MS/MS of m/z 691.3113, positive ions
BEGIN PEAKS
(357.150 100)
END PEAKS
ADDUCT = [2M+Na]+
NEUTRAL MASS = 334.1605
FORMULA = C17H20F2N4O
INSTRUMENT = Bruker timsTOF Pro 2
COLLISION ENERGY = 40 eV
CCS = 244.7
